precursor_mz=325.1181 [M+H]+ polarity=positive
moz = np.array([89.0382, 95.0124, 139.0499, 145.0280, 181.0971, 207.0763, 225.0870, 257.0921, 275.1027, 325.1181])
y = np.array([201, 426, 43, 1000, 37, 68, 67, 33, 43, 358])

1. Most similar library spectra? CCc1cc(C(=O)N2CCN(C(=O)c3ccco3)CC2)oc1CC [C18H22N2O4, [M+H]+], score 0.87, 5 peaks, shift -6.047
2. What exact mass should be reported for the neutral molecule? 324.1110
3. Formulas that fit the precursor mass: C10H17F5N2O4 (-0.1 ppm), C16H18F2N2OS (+0.1 ppm), C18H16N2O4 (-0.6 ppm), C10H21Cl2F3N4 (+4.0 ppm); 33 CHNOPSFCl formulas within 5 ppm
4. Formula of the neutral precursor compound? C18H16N2O4
5. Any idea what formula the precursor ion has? C18H17N2O4+
6. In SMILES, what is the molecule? C1CN(C(=O)c2ccco2)CCN1C(=O)c1cc2ccccc2o1
7. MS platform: Orbitrap ID-X
8. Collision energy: stepped or merged NCE 20/30/60
